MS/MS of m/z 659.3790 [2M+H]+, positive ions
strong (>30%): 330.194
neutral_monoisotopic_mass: 329.1852
Formula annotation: C17H23N5O2
What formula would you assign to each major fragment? 330.194 C17H24N5O2+
MS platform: Bruker timsTOF Pro 2
Energy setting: 20 eV
Collision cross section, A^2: 256.3
